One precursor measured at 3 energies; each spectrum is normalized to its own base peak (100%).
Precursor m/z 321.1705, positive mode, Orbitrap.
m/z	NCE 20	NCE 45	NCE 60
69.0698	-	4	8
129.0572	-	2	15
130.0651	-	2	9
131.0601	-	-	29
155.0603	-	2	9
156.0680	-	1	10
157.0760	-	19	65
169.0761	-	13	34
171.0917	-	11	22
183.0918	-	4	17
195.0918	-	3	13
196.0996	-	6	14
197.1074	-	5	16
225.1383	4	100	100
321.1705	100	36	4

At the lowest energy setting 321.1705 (C19H21N4O+) is the base peak; at the highest, 225.1383 (C15H17N2+) is.
Ion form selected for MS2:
[M+H]+
Proposed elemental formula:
C19H20N4O
Any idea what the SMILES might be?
c1ccc2c(N3CCC(COc4cnccn4)CC3)ccnc2c1
